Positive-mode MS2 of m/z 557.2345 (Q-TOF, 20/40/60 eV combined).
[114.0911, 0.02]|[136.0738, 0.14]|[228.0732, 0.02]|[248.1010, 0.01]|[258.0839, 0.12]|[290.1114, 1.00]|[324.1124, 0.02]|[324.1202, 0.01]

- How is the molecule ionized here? [2M+Na]+
- What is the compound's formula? C12H17N3O4
- Best-matching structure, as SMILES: COCC1(C(=O)O)CCCN1C(=O)c1cnn(C)c1
